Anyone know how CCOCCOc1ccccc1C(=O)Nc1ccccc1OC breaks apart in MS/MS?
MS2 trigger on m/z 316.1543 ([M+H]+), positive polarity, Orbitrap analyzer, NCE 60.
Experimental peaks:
strong (>30%): 45.0333 [C2H5O+] 47.0125 91.0538 [C7H7+] 121.0280 [C7H5O2+]
medium (5-30%): 65.0383 [C5H5+] 73.0644 [C4H9O+] 93.0695 [C7H9+] 103.0539 [C8H7+] 119.0488 [C8H7O+] 121.0644 [C8H9O+] 131.0488 [C9H7O+] 149.0594 [C9H9O2+]
